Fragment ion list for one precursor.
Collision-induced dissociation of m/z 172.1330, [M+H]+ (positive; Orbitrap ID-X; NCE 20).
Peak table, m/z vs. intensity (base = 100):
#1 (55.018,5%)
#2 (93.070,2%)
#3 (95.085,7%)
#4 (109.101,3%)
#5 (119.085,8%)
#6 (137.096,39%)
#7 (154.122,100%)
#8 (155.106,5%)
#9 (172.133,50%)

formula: C9H17NO2
smiles: C(C(=O)O)C1(CN)CCCCC1
name: gabapentin
